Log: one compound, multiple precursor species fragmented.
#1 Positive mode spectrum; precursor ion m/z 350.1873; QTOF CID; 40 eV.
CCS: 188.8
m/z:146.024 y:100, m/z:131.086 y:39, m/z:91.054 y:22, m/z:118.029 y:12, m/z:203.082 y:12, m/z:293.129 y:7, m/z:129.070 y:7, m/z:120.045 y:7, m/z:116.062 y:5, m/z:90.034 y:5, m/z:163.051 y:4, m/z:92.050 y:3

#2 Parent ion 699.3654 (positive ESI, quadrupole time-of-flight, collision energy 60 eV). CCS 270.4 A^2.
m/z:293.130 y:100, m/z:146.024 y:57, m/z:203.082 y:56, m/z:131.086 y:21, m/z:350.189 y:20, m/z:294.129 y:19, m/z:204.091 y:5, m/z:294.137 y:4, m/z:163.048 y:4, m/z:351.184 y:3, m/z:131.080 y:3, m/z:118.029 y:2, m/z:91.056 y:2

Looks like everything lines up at 349.1800 from 350.1873 as [M+H]+, 349.1791 from 699.3654 as [2M+H]+ neutral.
{"formula": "C21H23N3O2", "fragments": "from the [M+H]+ precursor, 203.082 C11H11N2O2+, 146.024 C8H4NO2+, 131.086 C10H11+, 118.029 C7H4NO+, 91.054 C7H7+", "smiles": "O=C(Nc1cccc(C(=O)N2CC(Cc3ccccc3)C2)c1)NC1CC1"}
